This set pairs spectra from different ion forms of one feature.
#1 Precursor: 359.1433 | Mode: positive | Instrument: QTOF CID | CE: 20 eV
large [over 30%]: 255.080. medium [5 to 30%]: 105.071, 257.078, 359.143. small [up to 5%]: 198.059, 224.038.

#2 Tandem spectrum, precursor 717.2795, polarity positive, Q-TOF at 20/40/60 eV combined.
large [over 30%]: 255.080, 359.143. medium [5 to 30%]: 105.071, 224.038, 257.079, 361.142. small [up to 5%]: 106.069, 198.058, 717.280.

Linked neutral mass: 358.1360 from 359.1433 as [M+H]+, 358.1361 from 717.2795 as [2M+H]+
- Which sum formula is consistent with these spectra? C19H22N2O3S
- Which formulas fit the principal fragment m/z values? from the [2M+H]+ precursor, 224.038 C10H10NO3S+, 105.071 C8H9+
- Predicted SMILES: CC(c1ccccc1)N(C)C(=O)c1ccc(N2CCCS2(=O)=O)cc1
